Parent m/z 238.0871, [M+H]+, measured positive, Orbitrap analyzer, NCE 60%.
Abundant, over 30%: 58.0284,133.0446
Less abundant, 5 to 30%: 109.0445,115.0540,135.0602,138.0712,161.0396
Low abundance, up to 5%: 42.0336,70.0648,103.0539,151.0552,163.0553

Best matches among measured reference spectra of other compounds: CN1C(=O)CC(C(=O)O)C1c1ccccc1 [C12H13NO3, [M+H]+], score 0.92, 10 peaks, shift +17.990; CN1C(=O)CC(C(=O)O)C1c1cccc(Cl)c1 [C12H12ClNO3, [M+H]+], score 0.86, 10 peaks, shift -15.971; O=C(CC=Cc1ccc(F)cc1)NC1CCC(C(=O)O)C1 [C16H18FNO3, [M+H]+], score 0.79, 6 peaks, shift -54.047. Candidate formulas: C10H14F3NS (-0.3 ppm), C12H12FNO3 (-1.3 ppm), C6H13FN5O2P (+3.1 ppm), C7H12F5NO2 (+4.2 ppm); 8 CHNOPSFCl formulas within 5 ppm. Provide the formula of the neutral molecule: C12H12FNO3. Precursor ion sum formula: C12H13FNO3+. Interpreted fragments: 161.0396 C10H6FO+; 138.0712 C8H9FN+; 135.0602 C9H8F+; 133.0446 C9H6F+; 115.0540 C9H7+; 109.0445 C7H6F+; 58.0284 C2H4NO+. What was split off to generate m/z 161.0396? C2H7NO2. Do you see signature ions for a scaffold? 109.0445 = fluorobenzyl. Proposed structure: CN1C(=O)CC(C(=O)O)C1c1ccc(F)cc1.
